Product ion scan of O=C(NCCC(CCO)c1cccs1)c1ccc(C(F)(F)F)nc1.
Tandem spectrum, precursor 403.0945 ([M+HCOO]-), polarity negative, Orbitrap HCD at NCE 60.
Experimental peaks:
#mass abundance ion
215.1305 70
190.0122 45
189.0283 27 C7H4F3N2O-
146.0222 999 C6H3F3N-
125.0430 27 C7H9S-
76.0190 22 C5H2N-
68.9955 38 CF3-
44.9979 100
41.9982 472 CNO-
